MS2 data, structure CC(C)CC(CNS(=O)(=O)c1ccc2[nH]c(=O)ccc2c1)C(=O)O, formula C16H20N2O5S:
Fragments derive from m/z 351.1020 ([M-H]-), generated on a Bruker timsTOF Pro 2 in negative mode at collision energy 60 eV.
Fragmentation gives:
high | 223.019	159.057	158.049	79.981	77.965	160.041	142.030	143.038
mid | 159.033	114.035
low | 132.045	131.037
